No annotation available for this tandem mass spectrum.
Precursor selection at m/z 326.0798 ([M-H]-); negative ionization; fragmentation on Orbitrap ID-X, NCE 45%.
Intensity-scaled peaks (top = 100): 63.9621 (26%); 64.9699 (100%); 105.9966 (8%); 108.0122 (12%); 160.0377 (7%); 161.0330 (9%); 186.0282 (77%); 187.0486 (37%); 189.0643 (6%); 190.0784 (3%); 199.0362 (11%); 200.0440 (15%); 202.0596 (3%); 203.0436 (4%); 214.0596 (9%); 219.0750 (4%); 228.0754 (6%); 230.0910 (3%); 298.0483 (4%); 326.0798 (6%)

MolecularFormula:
C11H16F3N3O3S
Please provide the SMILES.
CCNS(=O)(=O)c1ccc(C(F)(F)F)nc1NCCOC
